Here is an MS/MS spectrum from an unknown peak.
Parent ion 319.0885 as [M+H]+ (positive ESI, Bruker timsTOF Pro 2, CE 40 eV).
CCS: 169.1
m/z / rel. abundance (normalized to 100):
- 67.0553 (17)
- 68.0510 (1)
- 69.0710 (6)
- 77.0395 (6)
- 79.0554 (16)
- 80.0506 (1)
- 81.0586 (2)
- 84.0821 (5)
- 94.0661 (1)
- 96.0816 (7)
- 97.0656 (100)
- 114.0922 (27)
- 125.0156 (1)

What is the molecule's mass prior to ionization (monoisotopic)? 318.0805. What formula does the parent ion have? C13H20ClN2O3S+. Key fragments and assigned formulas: 114.0922 C6H12NO+; 97.0656 C6H9O+; 67.0553 C5H7+. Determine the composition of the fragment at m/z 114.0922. C6H12NO+. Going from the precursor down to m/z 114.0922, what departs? C7H8ClNO2S. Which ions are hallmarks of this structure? 77.0395 = phenyl. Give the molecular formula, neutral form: C13H19ClN2O3S. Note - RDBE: 5. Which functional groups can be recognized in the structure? primary amine, sulfonamide, benzene ring, aryl chloride. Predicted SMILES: Cc1cccc(Cl)c1S(=O)(=O)NC1(CN)CCOCC1.
